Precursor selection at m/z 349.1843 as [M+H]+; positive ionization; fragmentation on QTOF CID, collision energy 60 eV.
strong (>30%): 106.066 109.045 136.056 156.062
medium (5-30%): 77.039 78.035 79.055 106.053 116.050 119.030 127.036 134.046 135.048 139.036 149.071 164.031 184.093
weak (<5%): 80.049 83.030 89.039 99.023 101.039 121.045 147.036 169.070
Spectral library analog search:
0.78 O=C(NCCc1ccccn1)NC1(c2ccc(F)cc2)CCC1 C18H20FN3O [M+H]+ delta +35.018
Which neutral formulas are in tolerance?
C18H22F2N4O (+2.5 ppm), C12H24N6O6 (+3.7 ppm), C13H22F6N4 (+6.2 ppm); 42 CHNOPSFCl formulas within 10 ppm
Neutral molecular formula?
C18H22F2N4O
Seeing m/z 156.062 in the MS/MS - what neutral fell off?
C10H15N3O
Which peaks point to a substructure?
109.045 = fluorobenzyl
Which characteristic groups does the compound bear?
tertiary amine, urea, benzene ring, pyridine, aryl fluoride
Which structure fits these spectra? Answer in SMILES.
CC(NC(=O)NCC(c1c(F)cccc1F)N(C)C)c1cccnc1
